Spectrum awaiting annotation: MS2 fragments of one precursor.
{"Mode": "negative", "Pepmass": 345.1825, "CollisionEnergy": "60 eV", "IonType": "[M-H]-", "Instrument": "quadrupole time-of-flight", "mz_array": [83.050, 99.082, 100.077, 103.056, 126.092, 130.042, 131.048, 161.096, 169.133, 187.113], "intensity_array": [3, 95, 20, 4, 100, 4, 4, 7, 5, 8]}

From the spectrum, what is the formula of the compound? C19H26N2O4
Structure, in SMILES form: c1cc(CCC(=O)N2CCN(C(=O)C(C)(C)C)CC2)ccc1C(=O)O
